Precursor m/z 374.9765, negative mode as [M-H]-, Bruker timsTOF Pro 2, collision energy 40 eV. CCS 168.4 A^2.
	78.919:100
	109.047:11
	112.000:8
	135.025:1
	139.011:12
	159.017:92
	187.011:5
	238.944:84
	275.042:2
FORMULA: C14H9BrF4N2O
RDBE: 9
SMILES: O=C(Cc1ccccc1F)Nc1ncc(C(F)(F)F)cc1Br
